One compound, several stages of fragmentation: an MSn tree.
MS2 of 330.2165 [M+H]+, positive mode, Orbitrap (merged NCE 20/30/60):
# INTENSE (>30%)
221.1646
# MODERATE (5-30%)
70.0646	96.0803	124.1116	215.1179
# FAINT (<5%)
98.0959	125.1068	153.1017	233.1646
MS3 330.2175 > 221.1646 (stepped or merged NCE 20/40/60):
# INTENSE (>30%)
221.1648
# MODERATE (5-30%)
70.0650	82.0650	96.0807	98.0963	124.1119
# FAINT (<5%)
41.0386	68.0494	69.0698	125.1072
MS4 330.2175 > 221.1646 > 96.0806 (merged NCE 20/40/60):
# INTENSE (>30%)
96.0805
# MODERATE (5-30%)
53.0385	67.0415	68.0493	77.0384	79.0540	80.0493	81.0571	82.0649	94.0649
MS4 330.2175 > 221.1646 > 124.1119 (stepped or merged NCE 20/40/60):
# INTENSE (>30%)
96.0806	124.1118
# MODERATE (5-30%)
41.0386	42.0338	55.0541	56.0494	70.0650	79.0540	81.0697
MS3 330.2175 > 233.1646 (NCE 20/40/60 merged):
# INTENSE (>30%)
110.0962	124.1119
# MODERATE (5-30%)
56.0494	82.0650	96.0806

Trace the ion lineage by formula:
C19H28N3O2+ -(C6H7NO)-> C13H21N2O+ -(C7H11NO)-> C6H10N+
C19H28N3O2+ -(C6H7NO)-> C13H21N2O+ -(C5H7NO)-> C8H14N+
C19H28N3O2+ -(C5H7NO)-> C14H21N2O+
Formula: C19H27N3O2
Smiles: Cc1cc(OCC2CCN(C3CCN(C4CC4)C3=O)CC2)ccn1
